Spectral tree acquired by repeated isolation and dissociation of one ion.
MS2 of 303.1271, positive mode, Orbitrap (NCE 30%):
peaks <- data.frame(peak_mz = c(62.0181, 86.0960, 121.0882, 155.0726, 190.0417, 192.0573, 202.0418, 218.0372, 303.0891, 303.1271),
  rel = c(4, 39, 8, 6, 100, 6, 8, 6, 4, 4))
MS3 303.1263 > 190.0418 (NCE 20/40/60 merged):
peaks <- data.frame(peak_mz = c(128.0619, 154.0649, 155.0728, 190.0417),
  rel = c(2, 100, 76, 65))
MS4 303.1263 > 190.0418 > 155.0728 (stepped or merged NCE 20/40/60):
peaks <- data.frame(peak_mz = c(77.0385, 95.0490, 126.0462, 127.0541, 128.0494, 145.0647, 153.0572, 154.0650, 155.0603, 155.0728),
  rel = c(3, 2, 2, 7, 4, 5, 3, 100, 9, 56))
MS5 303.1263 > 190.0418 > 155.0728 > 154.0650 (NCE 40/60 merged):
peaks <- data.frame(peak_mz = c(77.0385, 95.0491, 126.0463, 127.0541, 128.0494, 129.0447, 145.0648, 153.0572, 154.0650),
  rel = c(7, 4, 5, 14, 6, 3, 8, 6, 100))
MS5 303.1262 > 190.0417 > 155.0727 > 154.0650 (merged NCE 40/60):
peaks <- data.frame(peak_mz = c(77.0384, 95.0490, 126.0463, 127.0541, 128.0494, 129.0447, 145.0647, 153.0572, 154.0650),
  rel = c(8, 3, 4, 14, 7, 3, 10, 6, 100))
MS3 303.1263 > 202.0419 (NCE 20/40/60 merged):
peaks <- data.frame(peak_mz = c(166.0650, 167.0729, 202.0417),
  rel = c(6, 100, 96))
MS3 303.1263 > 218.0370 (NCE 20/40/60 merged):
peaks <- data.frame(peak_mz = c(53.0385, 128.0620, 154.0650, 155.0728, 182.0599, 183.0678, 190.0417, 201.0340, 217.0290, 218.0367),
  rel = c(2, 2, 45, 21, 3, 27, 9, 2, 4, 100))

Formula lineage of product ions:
C17H20ClN2O+ -(C6H11NO)-> C11H9ClN+ -(Cl)-> C11H9N+ -(H)-> C11H8N+
C17H20ClN2O+ -(C6H11NO)-> C11H9ClN+ -(Cl)-> C11H9N+ -(H)-> C11H8N+
C17H20ClN2O+ -(C5H11NO)-> C12H9ClN+
C17H20ClN2O+ -(C5H11N)-> C12H9ClNO+
{"adduct": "[M+H]+", "formula": "C17H19ClN2O", "smiles": "c1(CC(=O)NC2CCCC2)cccn1-c1ccc(Cl)cc1", "name": "2-[1-(4-chlorophenyl)-1H-pyrrol-2-yl]-N-cyclopentylacetamide"}
